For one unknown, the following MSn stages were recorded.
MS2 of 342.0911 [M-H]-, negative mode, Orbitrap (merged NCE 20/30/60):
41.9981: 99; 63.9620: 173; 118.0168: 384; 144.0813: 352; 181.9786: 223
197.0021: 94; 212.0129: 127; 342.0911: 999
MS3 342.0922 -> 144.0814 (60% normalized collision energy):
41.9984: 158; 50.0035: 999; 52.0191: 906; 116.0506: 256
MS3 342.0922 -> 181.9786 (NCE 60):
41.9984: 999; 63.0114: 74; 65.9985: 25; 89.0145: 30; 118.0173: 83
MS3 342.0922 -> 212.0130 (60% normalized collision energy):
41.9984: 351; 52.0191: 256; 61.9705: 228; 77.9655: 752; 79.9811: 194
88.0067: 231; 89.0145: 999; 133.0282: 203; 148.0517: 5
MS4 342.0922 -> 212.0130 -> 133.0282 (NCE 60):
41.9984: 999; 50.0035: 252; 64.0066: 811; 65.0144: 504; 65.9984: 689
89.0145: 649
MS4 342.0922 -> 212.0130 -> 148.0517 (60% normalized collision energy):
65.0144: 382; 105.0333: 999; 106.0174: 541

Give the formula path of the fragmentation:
C17H16N3O3S- -(C7H6N2O3S)-> C10H10N-
C17H16N3O3S- -(C11H14N)-> C6H2N2O3S-
C17H16N3O3S- -(C10H10)-> C7H6N3O3S-
What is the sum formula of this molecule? C17H17N3O3S
Tentative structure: Cc1ccc2c(c1)CCC2NS(=O)(=O)c1cnc2onc(C)c2c1
